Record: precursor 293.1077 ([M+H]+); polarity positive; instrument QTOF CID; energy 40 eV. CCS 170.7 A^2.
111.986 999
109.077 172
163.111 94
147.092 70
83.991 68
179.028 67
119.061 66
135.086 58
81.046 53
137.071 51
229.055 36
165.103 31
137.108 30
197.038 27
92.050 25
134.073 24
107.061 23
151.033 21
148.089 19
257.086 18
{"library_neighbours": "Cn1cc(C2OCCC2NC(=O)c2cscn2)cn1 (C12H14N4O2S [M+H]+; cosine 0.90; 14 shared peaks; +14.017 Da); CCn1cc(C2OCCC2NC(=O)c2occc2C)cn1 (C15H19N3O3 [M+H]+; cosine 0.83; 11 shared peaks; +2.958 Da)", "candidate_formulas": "C21H12N2 (+1.3 ppm), C11H10F2N8 (+2.7 ppm), C13H16N4O2S (+3.5 ppm), C10H17F5N2S (-9.7 ppm), C9H20Cl2F2N4 (-9.9 ppm); 42 CHNOPSFCl formulas within 10 ppm", "formula": "C13H16N4O2S", "fragments": "179.028 C8H7N2OS+, 147.092 C9H11N2+, 137.071 C7H9N2O+, 119.061 C7H7N2+, 111.986 C4H2NOS+, 109.077 C6H9N2+, 83.991 C3H2NS+, 81.046 C4H5N2+", "rdbe": "8", "smiles": "CCn1cc(C2OCCC2NC(=O)c2cscn2)cn1", "name": "N-[(2R,3S)-2-(1-ethyl-1H-pyrazol-4-yl)oxolan-3-yl]-1,3-thiazole-4-carboxamide"}
